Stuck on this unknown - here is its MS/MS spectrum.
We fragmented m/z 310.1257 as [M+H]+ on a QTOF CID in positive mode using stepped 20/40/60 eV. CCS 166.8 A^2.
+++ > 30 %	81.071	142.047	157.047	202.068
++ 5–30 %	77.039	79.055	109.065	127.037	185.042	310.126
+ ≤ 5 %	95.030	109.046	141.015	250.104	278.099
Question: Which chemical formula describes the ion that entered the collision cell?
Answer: C16H18F2NO3+
Question: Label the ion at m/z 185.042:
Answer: C9H7F2O2+
Question: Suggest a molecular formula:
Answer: C16H17F2NO3
Question: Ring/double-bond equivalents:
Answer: 8
Question: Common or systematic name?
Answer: methyl 2-[(cyclohex-3-en-1-yl)formamido]-2-(2,5-difluorophenyl)acetate
Question: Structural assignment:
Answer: COC(=O)C(NC(=O)C1CC=CCC1)c1cc(F)ccc1F
